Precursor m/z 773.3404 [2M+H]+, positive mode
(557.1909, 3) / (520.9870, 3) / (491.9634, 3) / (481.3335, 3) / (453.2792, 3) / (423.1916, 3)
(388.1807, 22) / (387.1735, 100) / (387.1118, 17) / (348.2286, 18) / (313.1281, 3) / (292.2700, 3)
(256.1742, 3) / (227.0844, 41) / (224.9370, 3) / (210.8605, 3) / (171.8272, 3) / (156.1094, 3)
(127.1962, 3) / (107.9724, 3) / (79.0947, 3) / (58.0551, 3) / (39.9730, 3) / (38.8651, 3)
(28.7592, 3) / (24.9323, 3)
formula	C21H26N2O3S
precursor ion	C42H53N4O6S2+
rdbe	10
smiles	CC(C)(CC(=O)N(Cc1cccnc1)C1CCS(=O)(=O)C1)c1ccccc1
instrument	Bruker timsTOF Pro 2
collision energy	stepped 20/40/60 eV
ccs	261.9
